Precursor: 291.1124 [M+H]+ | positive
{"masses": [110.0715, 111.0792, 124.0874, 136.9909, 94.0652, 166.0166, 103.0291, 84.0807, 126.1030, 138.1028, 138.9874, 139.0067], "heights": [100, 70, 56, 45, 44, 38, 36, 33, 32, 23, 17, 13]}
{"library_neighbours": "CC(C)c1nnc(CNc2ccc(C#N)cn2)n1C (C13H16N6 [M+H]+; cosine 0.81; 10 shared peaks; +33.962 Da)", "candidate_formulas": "C13H15ClN6 (+1.6 ppm), C8H20F2N4OS2 (+1.6 ppm), C9H16FN6O2P (-1.8 ppm), C11H11FN8O (+3.9 ppm), C12H16F2N2O4 (-9.3 ppm); 39 CHNOPSFCl formulas within 10 ppm", "formula": "C13H15ClN6", "smiles": "CC(C)c1nnc(CNc2ncc(C#N)cc2Cl)n1C", "instrument": "Bruker timsTOF Pro 2", "collision_energy": "60 eV", "ccs": "172.1"}
